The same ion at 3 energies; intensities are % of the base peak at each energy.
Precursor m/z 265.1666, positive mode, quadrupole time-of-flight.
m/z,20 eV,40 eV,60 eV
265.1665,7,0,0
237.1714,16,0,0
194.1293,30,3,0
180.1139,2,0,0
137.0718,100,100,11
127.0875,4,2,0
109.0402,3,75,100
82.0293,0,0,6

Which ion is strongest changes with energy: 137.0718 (C7H9N2O+) at the low end, 109.0402 (C5H5N2O+) at the high end.
Ion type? [M+H]+
What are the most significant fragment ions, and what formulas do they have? 237.1714 C12H21N4O+, 194.1293 C10H16N3O+, 137.0718 C7H9N2O+, 109.0402 C5H5N2O+
Give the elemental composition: C13H20N4O2
Give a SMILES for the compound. CCn1cc(C(=O)N2CCCNC(=O)C2C)c(C)n1
